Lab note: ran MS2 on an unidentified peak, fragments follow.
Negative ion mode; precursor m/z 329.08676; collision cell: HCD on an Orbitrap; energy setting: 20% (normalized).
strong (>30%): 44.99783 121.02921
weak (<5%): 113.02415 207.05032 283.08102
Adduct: [M+HCOO]-
Neutral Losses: CH2O2 (formic acid from the adduct) to 283.08102
Formula: C13H16O7
Smiles: O=C(OC1OC(CO)C(O)C(O)C1O)c1ccccc1
Name: periplanetin
